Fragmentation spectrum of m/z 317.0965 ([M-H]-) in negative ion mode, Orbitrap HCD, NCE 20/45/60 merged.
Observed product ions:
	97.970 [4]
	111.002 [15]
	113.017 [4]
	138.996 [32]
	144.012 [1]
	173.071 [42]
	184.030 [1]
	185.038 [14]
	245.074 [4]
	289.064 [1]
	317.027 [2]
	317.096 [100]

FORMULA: C16H18N2O3S
SMILES: CCOC(=O)c1sc(NC(=O)CCc2ccccc2)nc1C
